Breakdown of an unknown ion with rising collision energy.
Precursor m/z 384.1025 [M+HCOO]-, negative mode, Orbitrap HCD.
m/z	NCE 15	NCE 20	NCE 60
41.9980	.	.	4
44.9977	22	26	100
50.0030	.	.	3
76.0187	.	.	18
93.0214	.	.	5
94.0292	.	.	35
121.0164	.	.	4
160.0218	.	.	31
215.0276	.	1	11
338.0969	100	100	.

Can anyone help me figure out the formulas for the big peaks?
338.0969 C18H16N3O2S-; 215.0276 C11H7N2OS-; 94.0292 C5H4NO-; 76.0187 C5H2N-
What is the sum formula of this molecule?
C18H17N3O2S
Which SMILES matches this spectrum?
CCOc1ccc(C(=O)NCc2cncc(-c3cccs3)c2)cn1
